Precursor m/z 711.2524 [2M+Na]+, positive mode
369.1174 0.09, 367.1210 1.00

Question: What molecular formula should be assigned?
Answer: C17H20N4O2S
Question: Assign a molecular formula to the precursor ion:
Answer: C34H40N8NaO4S2+
Question: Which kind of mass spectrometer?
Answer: Bruker timsTOF Pro 2
Question: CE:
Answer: 20 eV
Question: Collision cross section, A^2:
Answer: 252.0
